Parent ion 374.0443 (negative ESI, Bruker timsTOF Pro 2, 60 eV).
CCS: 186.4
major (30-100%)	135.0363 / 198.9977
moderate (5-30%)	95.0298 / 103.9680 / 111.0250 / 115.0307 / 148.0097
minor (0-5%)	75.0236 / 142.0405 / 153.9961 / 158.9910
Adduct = [M-H]-
Neutral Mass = 375.0511
Precursor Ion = C17H13FN3O2S2-
Fragments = 95.0298 C6H4F-
Formula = C17H14FN3O2S2
Rdbe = 12
Groups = sulfonamide, benzene ring, aryl fluoride
Smiles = O=S(=O)(Nc1nnc(C2(c3ccccc3)CC2)s1)c1ccccc1F
